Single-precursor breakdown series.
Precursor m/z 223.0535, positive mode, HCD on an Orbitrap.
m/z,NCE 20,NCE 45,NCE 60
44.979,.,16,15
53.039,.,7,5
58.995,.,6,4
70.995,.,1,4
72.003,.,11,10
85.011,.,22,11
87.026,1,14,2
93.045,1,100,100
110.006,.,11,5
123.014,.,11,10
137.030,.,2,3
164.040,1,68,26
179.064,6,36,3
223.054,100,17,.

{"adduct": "[M+H]+", "fragments": "179.064 C9H11N2S+; 164.040 C8H8N2S+; 123.014 C6H5NS+; 110.006 C5H4NS+", "formula": "C10H10N2O2S", "smiles": "c1(CC)nc(-n2cccc2)sc1C(=O)O"}
